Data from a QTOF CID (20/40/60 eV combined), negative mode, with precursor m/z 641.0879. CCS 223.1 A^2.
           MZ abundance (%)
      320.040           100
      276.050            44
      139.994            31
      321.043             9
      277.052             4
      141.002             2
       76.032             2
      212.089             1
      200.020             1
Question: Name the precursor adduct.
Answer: [2M-H]-
Question: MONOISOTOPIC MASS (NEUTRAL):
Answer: 321.0471
Question: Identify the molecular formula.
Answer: C15H12FNO4S
Question: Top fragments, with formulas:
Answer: 320.040 C15H11FNO4S-; 276.050 C14H11FNO2S-; 139.994 C6H4O2S-
Question: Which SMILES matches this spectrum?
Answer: O=C(O)c1ccc(S(=O)(=O)N2CCc3ccc(F)cc32)cc1
